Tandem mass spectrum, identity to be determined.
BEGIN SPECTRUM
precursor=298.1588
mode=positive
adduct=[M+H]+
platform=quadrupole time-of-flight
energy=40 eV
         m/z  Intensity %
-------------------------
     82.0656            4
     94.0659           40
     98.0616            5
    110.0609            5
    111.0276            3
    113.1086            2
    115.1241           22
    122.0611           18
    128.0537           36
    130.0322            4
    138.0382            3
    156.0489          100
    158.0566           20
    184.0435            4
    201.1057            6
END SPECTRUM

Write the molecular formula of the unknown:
C14H23N3O2S
SMILES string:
CC1CN(C)CCN1C(=O)C1CSC2(C)CCC(=O)N12
